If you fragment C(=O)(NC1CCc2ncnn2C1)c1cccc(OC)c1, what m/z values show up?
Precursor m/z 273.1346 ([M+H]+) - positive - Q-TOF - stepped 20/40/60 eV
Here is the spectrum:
- Major: 273.136, 135.045
- Moderate: 140.083, 122.072, 107.050, 92.027, 77.040
- Minor: 96.057, 78.035
